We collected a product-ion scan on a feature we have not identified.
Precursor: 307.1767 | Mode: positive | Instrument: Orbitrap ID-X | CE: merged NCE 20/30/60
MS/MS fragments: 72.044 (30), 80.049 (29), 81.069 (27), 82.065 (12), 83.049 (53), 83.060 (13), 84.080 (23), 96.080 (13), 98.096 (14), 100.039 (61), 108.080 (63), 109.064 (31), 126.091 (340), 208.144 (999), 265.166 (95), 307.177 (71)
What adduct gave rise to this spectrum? [M+H]+. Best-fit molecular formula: C15H22N4O3. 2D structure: C1CC1c1noc(CC2CCCN(C(=O)CNC(C)=O)C2)n1.
